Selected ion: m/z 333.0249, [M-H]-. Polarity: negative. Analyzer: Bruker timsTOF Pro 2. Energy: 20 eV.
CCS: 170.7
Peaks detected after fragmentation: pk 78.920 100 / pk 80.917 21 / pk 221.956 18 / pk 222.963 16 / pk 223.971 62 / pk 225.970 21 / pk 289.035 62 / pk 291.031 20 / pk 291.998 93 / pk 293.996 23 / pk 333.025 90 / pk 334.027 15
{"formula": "C15H15BrN2O2", "rdbe": "9", "smiles": "Cc1noc(C2CC2)c1NC(=O)c1cccc(Br)c1C", "name": "3-bromo-N-(5-cyclopropyl-3-methyl-1,2-oxazol-4-yl)-2-methylbenzamide"}
